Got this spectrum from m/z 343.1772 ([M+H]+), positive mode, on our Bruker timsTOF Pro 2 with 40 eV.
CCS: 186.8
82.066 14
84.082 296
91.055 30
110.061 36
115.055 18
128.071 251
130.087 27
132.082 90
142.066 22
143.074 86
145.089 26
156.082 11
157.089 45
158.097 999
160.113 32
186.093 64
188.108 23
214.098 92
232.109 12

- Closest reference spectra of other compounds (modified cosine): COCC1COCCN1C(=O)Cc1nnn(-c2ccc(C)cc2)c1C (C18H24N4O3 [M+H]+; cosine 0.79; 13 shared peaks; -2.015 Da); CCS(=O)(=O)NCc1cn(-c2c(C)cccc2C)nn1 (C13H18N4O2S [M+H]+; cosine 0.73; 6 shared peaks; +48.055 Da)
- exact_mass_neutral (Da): 342.1692
- Write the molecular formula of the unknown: C18H22N4O3
- Assigned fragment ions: 214.098 C12H12N3O+, 128.071 C6H10NO2+, 110.061 C6H8NO+, 91.055 C7H7+, 84.082 C5H10N+
- Do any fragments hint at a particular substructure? 84.082 = tetrahydropyridinium (piperidine type)
- How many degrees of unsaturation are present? 10
- SMILES: Cc1ccc(-n2nnc(CC(=O)N3CCCCC3C(=O)O)c2C)cc1
